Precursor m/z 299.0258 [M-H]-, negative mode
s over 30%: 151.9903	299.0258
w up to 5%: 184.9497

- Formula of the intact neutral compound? C12H13ClN2O3S
- SMILES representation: CC(C)(C)C(=O)NS(=O)(=O)c1ccc(C#N)c(Cl)c1
- Instrument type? Orbitrap ID-X
- Collision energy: 20% (normalized)
